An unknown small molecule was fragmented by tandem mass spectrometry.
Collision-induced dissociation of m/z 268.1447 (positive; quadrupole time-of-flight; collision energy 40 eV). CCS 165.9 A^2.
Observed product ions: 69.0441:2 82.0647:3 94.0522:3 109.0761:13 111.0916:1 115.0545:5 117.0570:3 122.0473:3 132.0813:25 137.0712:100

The [M+H-NH3]+ assignment implies a neutral mass of 268.1447 + 16.0193 = 284.1640 Da.
For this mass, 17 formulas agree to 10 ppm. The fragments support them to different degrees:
C8H22ClFN8 -0.1 ppm, 92%
C16H20N4O +0.9 ppm, 100%
C13H21FN4O2 -3.1 ppm, 100%
C9H17FN10 +6.3 ppm, 37%
Equal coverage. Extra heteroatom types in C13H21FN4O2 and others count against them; C16H20N4O stands (+0.9 ppm, RDBE 9).
Reading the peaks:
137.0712 C7H9N2O+, loss of C9H9N
132.0813 C9H10N+, loss of C7H8N2O
117.0570 C8H7N+, loss of C8H11N2O
115.0545 C9H7+, loss of C7H11N3O
109.0761 C6H9N2+, loss of C10H9NO
Correct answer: CC(C)c1nc(C(=O)NC2Cc3ccccc3C2N)c[nH]1 with formula C16H20N4O
